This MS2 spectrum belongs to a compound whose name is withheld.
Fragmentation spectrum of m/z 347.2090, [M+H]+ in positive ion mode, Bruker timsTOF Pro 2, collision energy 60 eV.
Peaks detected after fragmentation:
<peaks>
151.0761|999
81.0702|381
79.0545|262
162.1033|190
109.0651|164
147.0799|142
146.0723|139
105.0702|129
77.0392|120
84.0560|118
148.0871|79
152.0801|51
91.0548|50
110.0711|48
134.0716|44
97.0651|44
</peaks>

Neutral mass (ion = [M+H]+): 347.2090 - 1.0073 = 346.2017 Da.
Neutral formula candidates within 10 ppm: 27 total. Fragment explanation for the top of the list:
C16H31N2O4P -1.2 ppm, 95%
C18H26N4O3 +3.6 ppm, 100%
C12H27N8O2P +6.5 ppm, 100%
C11H23FN10O2 +8.0 ppm, 100%
Coverage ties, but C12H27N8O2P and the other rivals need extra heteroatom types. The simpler C18H26N4O3 is right (+3.6 ppm; RDBE 8).
The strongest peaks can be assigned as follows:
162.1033 C9H12N3+, loss of C9H15NO3
151.0761 C9H11O2+, loss of C9H16N4O
146.0723 C8H8N3+, loss of C10H19NO3
109.0651 C7H9O+, loss of C11H18N4O2
105.0702 C8H9+, loss of C10H18N4O3
84.0560 C3H6N3+, loss of C15H21NO3
81.0702 C6H9+, loss of C12H18N4O3
79.0545 C6H7+, loss of C12H20N4O3
77.0392 C6H5+, loss of C12H22N4O3
Candidate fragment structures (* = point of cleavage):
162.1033 *CC1CC(c2nncn2C)CC1*
151.0761 *C(=O)c1cc(C(C)C)oc1C
146.0723 *C1CC(c2nncn2C)CC1*
84.0560 *c1nncn1C
Formula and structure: C18H26N4O3; Cc1oc(C(C)C)cc1C(=O)NCC1CC(c2nncn2C)CC1O
